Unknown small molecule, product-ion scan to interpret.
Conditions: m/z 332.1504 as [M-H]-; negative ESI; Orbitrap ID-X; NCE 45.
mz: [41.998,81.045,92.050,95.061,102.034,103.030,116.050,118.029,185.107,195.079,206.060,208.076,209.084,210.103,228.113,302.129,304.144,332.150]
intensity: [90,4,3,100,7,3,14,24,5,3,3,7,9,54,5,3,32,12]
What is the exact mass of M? 333.1590. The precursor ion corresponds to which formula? C19H18N5O-. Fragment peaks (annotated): 210.103 C13H12N3-, 95.061 C5H7N2-, 41.998 CNO-. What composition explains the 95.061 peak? C5H7N2-. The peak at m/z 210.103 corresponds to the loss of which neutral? C6H6N2O. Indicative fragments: 41.998 = cyanate. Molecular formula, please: C19H19N5O. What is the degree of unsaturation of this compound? 13. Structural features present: amide; benzene ring; pyridine; pyrazole. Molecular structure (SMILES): Cc1cc(C)n(Cc2cccc(C(=O)NN=Cc3cccnc3)c2)n1.
